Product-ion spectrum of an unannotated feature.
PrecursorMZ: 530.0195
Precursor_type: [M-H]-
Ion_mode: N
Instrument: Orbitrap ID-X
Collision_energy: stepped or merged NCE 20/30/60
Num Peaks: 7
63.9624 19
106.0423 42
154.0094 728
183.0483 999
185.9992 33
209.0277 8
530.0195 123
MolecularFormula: C23H18Cl2F3NO4S. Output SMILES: CCS(=O)(=O)c1ccc(CC(=O)Nc2cc(Cl)c(-c3ccccc3OC(F)(F)F)c(Cl)c2)cc1.
